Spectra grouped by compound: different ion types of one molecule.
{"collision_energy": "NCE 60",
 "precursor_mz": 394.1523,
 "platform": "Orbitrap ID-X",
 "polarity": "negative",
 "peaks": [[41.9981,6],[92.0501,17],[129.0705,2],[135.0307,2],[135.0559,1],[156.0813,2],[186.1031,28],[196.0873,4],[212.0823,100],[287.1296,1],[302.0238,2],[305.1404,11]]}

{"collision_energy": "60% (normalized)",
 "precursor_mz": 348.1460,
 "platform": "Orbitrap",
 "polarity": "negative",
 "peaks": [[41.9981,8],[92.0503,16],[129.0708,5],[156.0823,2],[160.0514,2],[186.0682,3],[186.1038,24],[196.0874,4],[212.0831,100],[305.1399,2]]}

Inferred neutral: 349.1541 from 394.1523 as [M+HCOO]-, 349.1533 from 348.1460 as [M-H]-
Q: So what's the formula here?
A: C19H19N5O2
Q: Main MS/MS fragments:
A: from the [M-H]- precursor, 212.0831 C12H10N3O-; 196.0874 C12H10N3-; 186.1038 C11H12N3-; 92.0503 C6H6N-; 41.9981 CNO-
Q: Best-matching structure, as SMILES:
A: Cc1cc(C)cc(-c2cc(NC(=O)c3ccc(NC(N)=O)cc3)n[nH]2)c1
